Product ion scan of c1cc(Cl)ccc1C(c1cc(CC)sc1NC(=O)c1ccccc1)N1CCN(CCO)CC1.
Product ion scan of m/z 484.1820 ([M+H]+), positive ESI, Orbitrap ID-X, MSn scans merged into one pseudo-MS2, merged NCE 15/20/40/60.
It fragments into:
high, >30% at m/z 105.0333 [C7H5O+], 131.1177 [C6H15N2O+].
mid, 5-30% at m/z 44.0495 [C2H6N+], 45.0335 [C2H5O+], 51.0229 [C4H3+], 70.0650 [C4H8N+], 77.0385 [C6H5+], 84.0807 [C5H10N+], 88.0756 [C4H10NO+], 95.0490 [C6H7O+], 354.0710 [C20H17ClNOS+].
low, <5% at m/z 42.0339 [C2H4N+].
